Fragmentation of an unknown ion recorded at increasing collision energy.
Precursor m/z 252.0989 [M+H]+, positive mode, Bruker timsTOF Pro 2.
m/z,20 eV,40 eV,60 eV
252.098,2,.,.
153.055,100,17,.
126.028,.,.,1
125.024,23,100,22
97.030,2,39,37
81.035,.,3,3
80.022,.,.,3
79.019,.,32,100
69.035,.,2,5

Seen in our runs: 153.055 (C8H9O3+) tops the low-energy scan, 79.019 (C5H3O+) tops the high-energy scan.
Fragments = 153.055 C8H9O3+, 125.024 C6H5O3+, 97.030 C5H5O2+, 79.019 C5H3O+
Formula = C11H13N3O4
Smiles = CCOC(=O)c1ccc(CNc2nnc(C)o2)o1
Name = ethyl 5-{[(5-methyl-1,3,4-oxadiazol-2-yl)amino]methyl}furan-2-carboxylate
